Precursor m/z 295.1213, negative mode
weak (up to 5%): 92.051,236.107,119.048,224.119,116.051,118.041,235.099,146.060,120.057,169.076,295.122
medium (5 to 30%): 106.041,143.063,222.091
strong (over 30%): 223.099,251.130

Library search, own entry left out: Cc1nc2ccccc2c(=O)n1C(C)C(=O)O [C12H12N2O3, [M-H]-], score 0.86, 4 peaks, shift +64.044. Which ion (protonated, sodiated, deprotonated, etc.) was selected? [M-H]-. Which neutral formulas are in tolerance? C14H21N2O3P (-1.4 ppm), C16H16N4O2 (+4.2 ppm), C8H21ClN8S (-4.3 ppm), C11H16F4N4O (+8.6 ppm), C21H16N2 (-9.4 ppm); 30 CHNOPSFCl formulas within 10 ppm. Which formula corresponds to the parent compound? C16H16N4O2. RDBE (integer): 11. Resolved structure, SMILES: CCn1ncc(-c2nn(-c3ccccc3)cc2C(=O)O)c1C. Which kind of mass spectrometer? Bruker timsTOF Pro 2. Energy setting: stepped 20/40/60 eV. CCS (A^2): 178.8.
